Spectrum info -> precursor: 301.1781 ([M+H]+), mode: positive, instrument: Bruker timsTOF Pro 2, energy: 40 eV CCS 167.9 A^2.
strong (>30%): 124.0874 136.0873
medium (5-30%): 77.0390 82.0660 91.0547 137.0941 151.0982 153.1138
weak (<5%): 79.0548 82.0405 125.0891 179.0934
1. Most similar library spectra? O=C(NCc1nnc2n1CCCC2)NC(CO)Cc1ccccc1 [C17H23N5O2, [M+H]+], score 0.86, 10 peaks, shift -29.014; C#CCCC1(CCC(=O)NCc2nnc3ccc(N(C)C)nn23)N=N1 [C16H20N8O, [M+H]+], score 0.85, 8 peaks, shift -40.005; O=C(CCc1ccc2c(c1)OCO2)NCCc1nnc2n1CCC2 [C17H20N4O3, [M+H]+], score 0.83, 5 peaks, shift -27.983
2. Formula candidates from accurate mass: C14H25ClN4O (-2.9 ppm), C15H20N6O (+3.2 ppm), C9H22F2N6O3 (-4.4 ppm); 22 CHNOPSFCl formulas within 10 ppm
3. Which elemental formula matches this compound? C15H20N6O
4. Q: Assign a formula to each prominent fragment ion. 153.1138 C7H13N4+, 151.0982 C7H11N4+, 136.0873 C7H10N3+, 124.0874 C6H10N3+, 82.0660 C5H8N+
5. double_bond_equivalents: 9
6. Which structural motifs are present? amide; alkyne
7. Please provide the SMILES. C#CCCC1(CCC(=O)NCc2nnc3n2CCCC3)N=N1
